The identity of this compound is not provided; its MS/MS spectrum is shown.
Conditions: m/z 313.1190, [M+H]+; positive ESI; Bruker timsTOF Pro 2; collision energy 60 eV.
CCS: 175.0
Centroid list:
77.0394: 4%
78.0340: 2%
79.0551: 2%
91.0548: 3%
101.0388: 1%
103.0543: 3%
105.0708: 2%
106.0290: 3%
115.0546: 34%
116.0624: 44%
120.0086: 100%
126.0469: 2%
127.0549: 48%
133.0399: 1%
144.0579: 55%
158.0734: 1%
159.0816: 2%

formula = C17H16N2O4
smiles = COc1cccc(C2CC(O)CN2C(=O)c2ccc(C#N)o2)c1
